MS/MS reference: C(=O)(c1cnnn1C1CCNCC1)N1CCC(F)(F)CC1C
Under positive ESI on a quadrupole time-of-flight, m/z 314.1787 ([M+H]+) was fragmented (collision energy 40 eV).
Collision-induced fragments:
peak 79.0541 0.040 <C6H7+> | peak 82.0652 0.055 <C5H8N+> | peak 84.0811 1.000 <C5H10N+> | peak 96.0191 0.048 <C3H2N3O+> | peak 99.0604 0.112 <C6H8F+> | peak 123.0558 0.039 | peak 134.0777 0.032 <C6H10F2N+> | peak 136.0933 0.049 <C6H12F2N+> | peak 142.0669 0.100 <C7H9FNO+> | peak 151.0875 0.045 |
peak 162.0729 0.039 <C7H10F2NO+> | peak 231.1047 0.042 <C9H13F2N4O+>
